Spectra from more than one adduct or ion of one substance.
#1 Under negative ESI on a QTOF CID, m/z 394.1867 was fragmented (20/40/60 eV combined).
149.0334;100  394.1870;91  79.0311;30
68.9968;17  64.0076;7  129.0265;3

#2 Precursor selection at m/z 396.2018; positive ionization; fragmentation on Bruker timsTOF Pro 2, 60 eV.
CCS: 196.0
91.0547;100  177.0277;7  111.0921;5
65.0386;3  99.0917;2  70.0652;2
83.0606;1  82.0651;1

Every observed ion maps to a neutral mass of 395.1940 from 394.1867 as [M-H]-; 395.1945 from 396.2018 as [M+H]+.
Give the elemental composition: C19H24F3N5O
Formula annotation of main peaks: from the [M+H]+ precursor, 177.0277 C6H4F3N2O+, 111.0921 C6H11N2+, 91.0547 C7H7+, 65.0386 C5H5+
Please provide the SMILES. CN1CCN(Cc2ccccc2)C(CNC(=O)c2cc(C(F)(F)F)nn2C)C1
